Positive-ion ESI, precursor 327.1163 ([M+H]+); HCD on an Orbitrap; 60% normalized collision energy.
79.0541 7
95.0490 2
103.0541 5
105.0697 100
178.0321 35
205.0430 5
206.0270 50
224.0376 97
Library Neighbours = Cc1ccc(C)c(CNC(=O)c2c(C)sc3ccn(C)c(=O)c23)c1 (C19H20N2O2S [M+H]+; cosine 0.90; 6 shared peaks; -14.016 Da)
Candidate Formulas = C18H18N2O2S (+0.4 ppm), C10H14N8O5 (+0.9 ppm), C9H18F4N2O6 (-3.3 ppm), C13H13F3N6O (-3.9 ppm); 31 CHNOPSFCl formulas within 5 ppm
Formula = C18H18N2O2S
Fragments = 206.0270 C10H8NO2S+, 205.0430 C10H9N2OS+, 178.0321 C9H8NOS+, 105.0697 C8H9+, 103.0541 C8H7+, 79.0541 C6H7+
Name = 2,5-DIMETHYL-4-OXO-N-(1-PHENYLETHYL)-4H,5H-THIENO[3,2-C]PYRIDINE-3-CARBOXAMIDE
Smiles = Cc1sc2ccn(C)c(=O)c2c1C(=O)NC(C)c1ccccc1
